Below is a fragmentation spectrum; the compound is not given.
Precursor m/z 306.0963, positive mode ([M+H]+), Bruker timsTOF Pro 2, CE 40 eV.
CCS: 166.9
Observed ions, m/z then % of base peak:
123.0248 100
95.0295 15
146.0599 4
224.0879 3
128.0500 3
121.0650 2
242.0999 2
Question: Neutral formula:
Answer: C16H16FNO2S
Question: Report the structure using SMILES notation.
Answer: c1(C(=O)Nc2cccc(CS(C)=O)c2C)cccc(F)c1
